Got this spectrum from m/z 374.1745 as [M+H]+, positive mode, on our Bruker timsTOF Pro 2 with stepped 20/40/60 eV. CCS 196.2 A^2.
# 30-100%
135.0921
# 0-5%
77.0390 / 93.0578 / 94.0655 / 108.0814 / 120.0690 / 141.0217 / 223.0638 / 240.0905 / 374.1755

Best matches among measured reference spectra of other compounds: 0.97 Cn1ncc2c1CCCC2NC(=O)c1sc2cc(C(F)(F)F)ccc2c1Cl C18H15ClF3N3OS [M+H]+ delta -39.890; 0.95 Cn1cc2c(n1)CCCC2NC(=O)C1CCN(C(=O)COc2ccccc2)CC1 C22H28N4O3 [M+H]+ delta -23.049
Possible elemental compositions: C19H24ClN5O (+0.8 ppm), C15H25FN5O3P (-1.8 ppm), C13H25F2N3O7 (+3.1 ppm), C10H25F2N9S2 (+8.0 ppm), C11H25F2N7O3S (-9.5 ppm); 72 CHNOPSFCl formulas within 10 ppm
Q: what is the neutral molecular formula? C19H24ClN5O
Ion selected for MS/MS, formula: C19H25ClN5O+
Which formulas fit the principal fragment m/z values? 135.0921 C8H11N2+; 94.0655 C6H8N+
Number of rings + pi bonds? 10
Resolved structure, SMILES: Cn1cc2c(n1)CCCC2NC(=O)C1CCN(c2ccc(Cl)cn2)CC1
